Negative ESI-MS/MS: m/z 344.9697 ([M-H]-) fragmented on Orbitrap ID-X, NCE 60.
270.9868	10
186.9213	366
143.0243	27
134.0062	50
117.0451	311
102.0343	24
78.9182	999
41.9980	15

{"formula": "C15H11BrN2OS", "diagnostic_ions": "78.9182 = bromide", "smiles": "N#Cc1ccc(NC(=O)CSc2ccc(Br)cc2)cc1"}
